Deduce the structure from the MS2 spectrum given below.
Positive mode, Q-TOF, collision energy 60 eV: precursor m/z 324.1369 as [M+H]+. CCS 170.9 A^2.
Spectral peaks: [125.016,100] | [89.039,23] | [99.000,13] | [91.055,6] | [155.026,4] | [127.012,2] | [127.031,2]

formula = C17H22ClNO3
groups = carboxylic acid, methoxy, tertiary amine, benzene ring, pyrrolidine, aryl chloride
name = 1-[(5-chloro-2-methoxyphenyl)methyl]-octahydro-1H-indole-2-carboxylic acid
smiles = COc1ccc(Cl)cc1CN1C(C(=O)O)CC2CCCCC21
